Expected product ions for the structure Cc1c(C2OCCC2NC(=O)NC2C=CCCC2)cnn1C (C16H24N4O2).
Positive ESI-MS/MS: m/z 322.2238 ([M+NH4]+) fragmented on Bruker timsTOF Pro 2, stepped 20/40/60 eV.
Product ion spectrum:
136.050 9.4, 138.066 18.3, 164.083 24.0 "C8H10N3O+", 192.100 8.5, 193.108 11.5 "C9H13N4O+", 206.118 12.6, 221.141 94.4 "C11H17N4O+", 322.223 100.0
Ion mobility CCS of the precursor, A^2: 188.8
